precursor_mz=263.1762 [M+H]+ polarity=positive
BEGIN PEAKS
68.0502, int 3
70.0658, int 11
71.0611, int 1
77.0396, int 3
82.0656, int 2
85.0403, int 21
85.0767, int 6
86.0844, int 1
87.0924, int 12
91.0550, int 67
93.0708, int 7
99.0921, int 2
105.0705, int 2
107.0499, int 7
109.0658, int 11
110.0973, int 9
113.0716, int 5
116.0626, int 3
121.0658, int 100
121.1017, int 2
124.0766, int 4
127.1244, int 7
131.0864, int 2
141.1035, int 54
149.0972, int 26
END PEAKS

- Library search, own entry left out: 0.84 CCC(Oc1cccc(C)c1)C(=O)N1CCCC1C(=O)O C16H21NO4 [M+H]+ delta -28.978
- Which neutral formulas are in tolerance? C8H22N8S (+0.4 ppm), C12H23FN2O3 (-1.3 ppm), C15H22N2O2 (+3.0 ppm); 8 CHNOPSFCl formulas within 10 ppm
- Predicted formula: C15H22N2O2
- Key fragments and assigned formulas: 149.0972 C10H13O+; 141.1035 C7H13N2O+; 121.0658 C8H9O+; 109.0658 C7H9O+; 91.0550 C7H7+; 87.0924 C4H11N2+; 85.0403 C3H5N2O+; 70.0658 C4H8N+
- Please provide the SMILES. CCC(Oc1cccc(C)c1)C(=O)N1CCC(N)C1
- Which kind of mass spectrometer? Bruker timsTOF Pro 2
- Collision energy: 40 eV
- CCS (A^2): 164.0
